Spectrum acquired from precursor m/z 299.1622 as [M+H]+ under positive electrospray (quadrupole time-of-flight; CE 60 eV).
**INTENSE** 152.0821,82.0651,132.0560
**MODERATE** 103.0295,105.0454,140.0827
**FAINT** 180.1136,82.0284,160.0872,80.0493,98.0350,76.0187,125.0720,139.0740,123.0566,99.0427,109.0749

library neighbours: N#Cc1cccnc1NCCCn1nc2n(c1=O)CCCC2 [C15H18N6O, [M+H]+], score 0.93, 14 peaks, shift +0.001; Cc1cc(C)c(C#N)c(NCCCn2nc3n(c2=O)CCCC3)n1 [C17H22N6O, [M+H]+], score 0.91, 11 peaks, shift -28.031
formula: C15H18N6O
fragments: 152.0821 C7H10N3O+, 140.0827 C6H10N3O+, 132.0560 C7H6N3+, 105.0454 C6H5N2+, 103.0295 C6H3N2+
smiles: N#Cc1ccc(NCCCn2nc3n(c2=O)CCCC3)nc1
name: 6-[(3-{3-oxo-2H,3H,5H,6H,7H,8H-[1,2,4]triazolo[4,3-a]pyridin-2-yl}propyl)amino]pyridine-3-carbonitrile
